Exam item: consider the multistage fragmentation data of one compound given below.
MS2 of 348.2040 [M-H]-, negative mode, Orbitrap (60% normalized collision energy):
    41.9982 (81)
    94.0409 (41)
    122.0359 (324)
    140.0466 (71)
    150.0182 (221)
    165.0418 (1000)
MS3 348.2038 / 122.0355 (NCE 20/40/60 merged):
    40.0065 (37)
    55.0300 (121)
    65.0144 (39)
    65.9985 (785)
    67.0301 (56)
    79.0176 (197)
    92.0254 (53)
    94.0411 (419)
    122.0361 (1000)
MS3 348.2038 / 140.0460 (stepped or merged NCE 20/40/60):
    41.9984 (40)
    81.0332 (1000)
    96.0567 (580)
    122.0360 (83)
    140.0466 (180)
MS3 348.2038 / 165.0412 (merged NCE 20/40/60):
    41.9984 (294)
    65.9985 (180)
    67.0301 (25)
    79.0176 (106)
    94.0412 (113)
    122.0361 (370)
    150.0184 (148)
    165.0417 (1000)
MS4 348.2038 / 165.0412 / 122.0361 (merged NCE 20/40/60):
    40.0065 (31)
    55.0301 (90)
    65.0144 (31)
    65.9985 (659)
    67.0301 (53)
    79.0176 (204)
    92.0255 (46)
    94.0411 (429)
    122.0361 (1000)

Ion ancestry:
C17H26N5O3-, minus C11H21NO gives C6H5N4O2-, minus CHNO gives C5H4N3O-
Formula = C17H27N5O3
Smiles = CC(C)CN(CC(C)C)C(=O)CCn1c(=O)c2[nH]cnc2n(C)c1=O
